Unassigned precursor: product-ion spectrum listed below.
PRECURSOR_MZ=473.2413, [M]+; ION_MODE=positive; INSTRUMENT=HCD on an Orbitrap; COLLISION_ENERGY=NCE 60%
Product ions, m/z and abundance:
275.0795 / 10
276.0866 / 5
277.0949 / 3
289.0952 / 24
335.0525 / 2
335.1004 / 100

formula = C27H32F3N2O2+
smiles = c12ccccc1[n+](C)c(-c1cccc(C(F)(F)F)c1)n2CC(=O)OC1CC(C)CCC1C(C)C
